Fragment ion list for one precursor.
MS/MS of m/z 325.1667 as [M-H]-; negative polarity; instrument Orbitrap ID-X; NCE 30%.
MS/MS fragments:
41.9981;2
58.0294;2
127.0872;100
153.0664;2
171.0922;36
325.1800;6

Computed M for [M-H]-: 325.1667 + 1.0073 = 326.1740
The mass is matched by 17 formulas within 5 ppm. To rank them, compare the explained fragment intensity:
C18H22N4O2 -0.9 ppm, 100%
C9H24FN8O2P -1.3 ppm, 100%
C10H24ClFN8O -1.8 ppm, 100%
C15H23FN4O3 -4.4 ppm, 100%
C10H26N6O4S +1.1 ppm, 99%
Parsimony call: C18H22N4O2 (-0.9 ppm, RDBE 10) beats C15H23FN4O3, which covers the fragments equally but needs more heteroatom kinds.
Annotated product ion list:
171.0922 C11H11N2-, loss of C7H10N2O2
127.0872 C6H11N2O-, loss of C12H10N2O
Bond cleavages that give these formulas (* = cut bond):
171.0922 *Nc1cc(CC)nc2ccccc12
127.0872 *N1CCCC(C(N)=O)C1
These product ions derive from CCc1cc(NC(=O)N2CCCC(C(N)=O)C2)c2ccccc2n1, molecular formula C18H22N4O2.
Other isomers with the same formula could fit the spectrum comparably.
